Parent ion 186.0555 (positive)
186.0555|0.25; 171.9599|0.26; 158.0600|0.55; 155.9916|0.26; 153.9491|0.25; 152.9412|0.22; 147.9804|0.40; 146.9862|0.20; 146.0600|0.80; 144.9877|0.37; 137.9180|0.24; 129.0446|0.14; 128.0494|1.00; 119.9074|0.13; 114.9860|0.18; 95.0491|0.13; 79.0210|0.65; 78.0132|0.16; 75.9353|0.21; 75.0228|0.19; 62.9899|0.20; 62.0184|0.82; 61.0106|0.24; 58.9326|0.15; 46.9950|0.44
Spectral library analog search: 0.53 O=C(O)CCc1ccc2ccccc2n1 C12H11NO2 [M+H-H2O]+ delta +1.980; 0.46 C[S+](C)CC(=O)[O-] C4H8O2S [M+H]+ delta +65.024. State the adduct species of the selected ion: [M+H-H2O]+. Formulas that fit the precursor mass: C6H12F3NOS (-1.9 ppm), C11H9NO3 (+2.7 ppm), C8H10FNO4 (-2.9 ppm); 4 CHNOPSFCl formulas within 5 ppm. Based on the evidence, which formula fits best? C11H9NO3. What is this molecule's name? 2-(1-OXOISOQUINOLIN-2(1H)-YL)ACETIC ACID. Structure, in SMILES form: O=c1c2ccccc2ccn1CC(=O)O. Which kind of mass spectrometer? Orbitrap ID-X, MSn scans merged into one pseudo-MS2. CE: merged NCE 15/20/40/60.
